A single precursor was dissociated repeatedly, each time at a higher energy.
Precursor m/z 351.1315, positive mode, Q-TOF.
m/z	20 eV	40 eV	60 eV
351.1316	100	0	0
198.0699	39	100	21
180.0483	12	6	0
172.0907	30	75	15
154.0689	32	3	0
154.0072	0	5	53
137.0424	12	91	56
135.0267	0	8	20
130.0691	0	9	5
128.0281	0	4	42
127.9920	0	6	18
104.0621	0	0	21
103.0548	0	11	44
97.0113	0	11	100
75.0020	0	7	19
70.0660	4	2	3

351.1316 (C16H23N4OS2+) dominates at low energy and 97.0113 (C5H5S+) at high energy.
adduct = [M+H]+
formula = C16H22N4OS2
smiles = CCC(CC)c1nnc(NC(=O)N2CCCC2c2cccs2)s1
name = N-[5-(pentan-3-yl)-1,3,4-thiadiazol-2-yl]-2-(thiophen-2-yl)pyrrolidine-1-carboxamide
